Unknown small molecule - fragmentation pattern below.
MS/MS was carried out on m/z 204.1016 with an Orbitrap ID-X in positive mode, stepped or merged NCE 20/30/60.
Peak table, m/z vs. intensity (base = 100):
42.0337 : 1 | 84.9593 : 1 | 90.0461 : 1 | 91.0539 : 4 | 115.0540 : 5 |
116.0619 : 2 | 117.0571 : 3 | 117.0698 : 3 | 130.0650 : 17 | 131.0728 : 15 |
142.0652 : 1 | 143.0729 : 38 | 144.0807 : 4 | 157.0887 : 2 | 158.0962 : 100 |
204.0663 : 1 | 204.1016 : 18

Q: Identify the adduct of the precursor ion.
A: [M+H]+
Q: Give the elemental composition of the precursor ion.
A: C12H14NO2+
Q: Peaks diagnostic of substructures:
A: 130.0650 = indolylmethyl (quinolinium)
Q: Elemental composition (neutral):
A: C12H13NO2
Q: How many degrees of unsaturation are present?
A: 7
Q: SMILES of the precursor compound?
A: CC(C(=O)O)c1cn(C)c2ccccc12
